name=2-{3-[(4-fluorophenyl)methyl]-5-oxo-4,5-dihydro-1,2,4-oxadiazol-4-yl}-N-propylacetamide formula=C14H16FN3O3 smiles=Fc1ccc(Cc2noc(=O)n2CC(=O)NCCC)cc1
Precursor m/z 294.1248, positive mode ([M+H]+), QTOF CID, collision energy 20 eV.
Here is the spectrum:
- +++ above 30% of base peak: 163.0675 [C9H8FN2+] / 191.0623 [C10H8FN2O+]
- ++ 5-30%: 109.0458 [C7H6F+] / 124.0564 / 135.0486 / 136.0561 / 190.0780 / 207.0565 [C10H8FN2O2+] / 234.0673 [C11H9FN3O2+] / 250.1357 [C13H17FN3O+] / 294.1248 [C14H17FN3O3+]
- + below 5%: 150.0594 [C8H7FN2+] / 235.0531 [C11H8FN2O3+]
CCS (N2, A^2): 159.2
